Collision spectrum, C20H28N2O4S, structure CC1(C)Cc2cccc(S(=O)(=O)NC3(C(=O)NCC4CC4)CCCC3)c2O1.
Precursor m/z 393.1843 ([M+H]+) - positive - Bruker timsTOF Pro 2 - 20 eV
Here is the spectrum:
LARGE (over 30%): 166.1239 [C10H16NO+]	294.1167 [C15H20NO3S+]	393.1853 [C20H29N2O4S+]. MEDIUM (5 to 30%): 84.0818 [C5H10N+]	211.0435 [C10H11O3S+]. SMALL (up to 5%): 95.0499 [C6H7O+]	245.0962	293.1323 [C15H21N2O2S+]	347.1800 [C19H27N2O2S+].
